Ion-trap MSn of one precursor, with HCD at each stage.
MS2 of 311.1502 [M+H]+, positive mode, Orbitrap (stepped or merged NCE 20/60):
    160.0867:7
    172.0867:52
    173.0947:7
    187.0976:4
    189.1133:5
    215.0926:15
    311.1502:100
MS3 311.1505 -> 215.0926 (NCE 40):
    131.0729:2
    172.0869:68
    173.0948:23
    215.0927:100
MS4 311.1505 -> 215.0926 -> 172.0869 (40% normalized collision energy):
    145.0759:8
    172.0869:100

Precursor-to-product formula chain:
C17H19N4O2+ -(C6H8O)-> C11H11N4O+ -(CHNO)-> C10H10N3+
State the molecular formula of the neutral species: C17H18N4O2. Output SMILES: Cc1cc(C(=O)NCc2cc(-c3ccncc3)nn2C)c(C)o1.
